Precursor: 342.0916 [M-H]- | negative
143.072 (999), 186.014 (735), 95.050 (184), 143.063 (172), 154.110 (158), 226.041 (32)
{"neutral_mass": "343.0987", "candidate_formulas": "C16H19ClFNO4 (+0.6 ppm), C9H19ClFN7O2S (-1.4 ppm), C12H24Cl2N3O2P (+1.6 ppm), C14H16ClF2N5O (-6.6 ppm); 78 CHNOPSFCl formulas within 10 ppm", "formula": "C16H19ClFNO4", "fragments": "186.014 C8H6ClFNO-; 143.072 C7H11O3-; 95.050 C6H7O-", "smiles": "Cc1cc(C(=O)NCC(C(=O)O)C2CCOCC2)c(Cl)cc1F", "instrument": "Bruker timsTOF Pro 2", "collision_energy": "40 eV", "ccs": "181.3"}
